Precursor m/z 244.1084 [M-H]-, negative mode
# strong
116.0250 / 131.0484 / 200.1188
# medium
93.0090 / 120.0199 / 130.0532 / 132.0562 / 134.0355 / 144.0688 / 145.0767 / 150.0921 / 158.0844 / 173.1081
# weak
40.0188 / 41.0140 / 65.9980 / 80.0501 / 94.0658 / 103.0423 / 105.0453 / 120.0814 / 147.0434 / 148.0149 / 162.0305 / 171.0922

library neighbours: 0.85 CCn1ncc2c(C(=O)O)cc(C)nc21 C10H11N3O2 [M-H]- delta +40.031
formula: C13H15N3O2
precursor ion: C13H14N3O2-
neutral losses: CO2 (carbon dioxide) to 200.1188
rdbe: 8
smiles: Cc1cc(C(=O)O)c2cnn(C3CCCC3)c2n1
instrument: Orbitrap ID-X
collision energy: NCE 60
